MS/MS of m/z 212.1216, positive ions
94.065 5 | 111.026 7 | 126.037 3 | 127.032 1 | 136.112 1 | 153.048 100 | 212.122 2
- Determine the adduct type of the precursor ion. [M+H]+
- Candidate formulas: C10H17N3S (0.0 ppm), C9H19ClFNO (+1.9 ppm), C8H19FNO2P (+2.7 ppm)
- Predicted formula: C10H17N3S
- Best-matching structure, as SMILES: CCCNC1CCc2nc(N)sc2C1
- Instrument: Orbitrap ID-X
- CE: NCE 30
